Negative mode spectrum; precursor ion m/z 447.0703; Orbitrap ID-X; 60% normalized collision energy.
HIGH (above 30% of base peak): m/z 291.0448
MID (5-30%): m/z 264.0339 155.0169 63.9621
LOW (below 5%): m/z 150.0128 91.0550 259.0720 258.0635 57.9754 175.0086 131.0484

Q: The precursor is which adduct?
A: [M-H]-
Q: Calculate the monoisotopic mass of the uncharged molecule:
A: 448.0776
Q: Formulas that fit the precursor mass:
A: C21H16N6O2S2 (-0.1 ppm), C19H15F6N2O2P (+0.1 ppm), C17H13FN6O8 (-0.7 ppm); 202 CHNOPSFCl formulas within 5 ppm
Q: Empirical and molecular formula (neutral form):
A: C21H16N6O2S2
Q: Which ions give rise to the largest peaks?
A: 155.0169 C7H7O2S-; 150.0128 C6H4N3S-; 91.0550 C7H7-; 63.9621 O2S-
Q: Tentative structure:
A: Cc1ccc(S(=O)(=O)Nc2nc3ccccc3nc2Nc2ccc3nsnc3c2)cc1
